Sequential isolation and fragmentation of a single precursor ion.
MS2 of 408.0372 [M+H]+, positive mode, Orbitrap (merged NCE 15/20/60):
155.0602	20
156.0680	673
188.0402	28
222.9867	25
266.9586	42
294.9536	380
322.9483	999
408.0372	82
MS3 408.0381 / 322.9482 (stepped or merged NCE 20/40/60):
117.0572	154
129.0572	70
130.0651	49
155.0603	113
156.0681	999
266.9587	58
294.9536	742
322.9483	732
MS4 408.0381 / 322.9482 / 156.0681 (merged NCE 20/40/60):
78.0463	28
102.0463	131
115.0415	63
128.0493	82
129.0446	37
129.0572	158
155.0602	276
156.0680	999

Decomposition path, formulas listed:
C17H19BrN3O2S+, minus C5H11N gives C12H8BrN2O2S+
Question: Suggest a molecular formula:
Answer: C17H18BrN3O2S
Question: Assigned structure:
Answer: C1(NC(=O)CSc2nccn(-c3ccc(Br)cc3)c2=O)CCCC1
